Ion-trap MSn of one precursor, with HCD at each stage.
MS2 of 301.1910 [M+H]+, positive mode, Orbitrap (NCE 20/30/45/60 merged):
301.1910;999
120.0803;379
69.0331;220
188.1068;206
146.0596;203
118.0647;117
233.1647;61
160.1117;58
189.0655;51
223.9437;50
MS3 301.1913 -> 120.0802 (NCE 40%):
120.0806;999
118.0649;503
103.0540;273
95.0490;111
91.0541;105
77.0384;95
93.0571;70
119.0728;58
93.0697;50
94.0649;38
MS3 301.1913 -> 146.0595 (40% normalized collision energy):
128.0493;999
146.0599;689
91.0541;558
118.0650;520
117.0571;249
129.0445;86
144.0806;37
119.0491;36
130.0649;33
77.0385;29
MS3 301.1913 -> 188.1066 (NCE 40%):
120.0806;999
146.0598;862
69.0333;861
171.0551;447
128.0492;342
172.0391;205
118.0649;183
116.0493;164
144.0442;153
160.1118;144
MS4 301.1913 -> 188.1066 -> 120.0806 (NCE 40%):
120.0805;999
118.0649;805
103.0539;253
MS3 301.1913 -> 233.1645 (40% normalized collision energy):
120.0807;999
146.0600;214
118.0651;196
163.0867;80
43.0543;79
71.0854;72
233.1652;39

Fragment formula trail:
C18H25N2O2+ -(C10H15NO2)-> C8H10N+
C18H25N2O2+ -(C9H17NO)-> C9H8NO+
C18H25N2O2+ -(C6H11NO)-> C12H14NO+ -(C4H4O)-> C8H10N+
C18H25N2O2+ -(C4H4O)-> C14H21N2O+
Proposed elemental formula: C18H24N2O2. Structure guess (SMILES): CC(C)CCNC(=O)c1cccc2c1CCN2C(=O)C1CC1. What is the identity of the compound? 1-CYCLOPROPANECARBONYL-N-(3-METHYLBUTYL)-2,3-DIHYDRO-1H-INDOLE-4-CARBOXAMIDE.
